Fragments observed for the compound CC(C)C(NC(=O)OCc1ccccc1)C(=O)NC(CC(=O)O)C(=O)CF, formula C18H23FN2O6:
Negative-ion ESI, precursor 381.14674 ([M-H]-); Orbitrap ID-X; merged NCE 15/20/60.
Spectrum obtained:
m/z = 41.99813 h = 30 ann = CNO- | m/z = 96.04516 h = 3 ann = C5H6NO- | m/z = 123.03230 h = 4 ann = C6H5NO2- | m/z = 141.06660 h = 22 ann = C6H9N2O2- | m/z = 167.08222 h = 16 ann = C8H11N2O2- | m/z = 209.09232 h = 100 ann = C10H13N2O3- | m/z = 253.08206 h = 6 ann = C11H13N2O5- | m/z = 273.08806 h = 37 ann = C14H13N2O4-
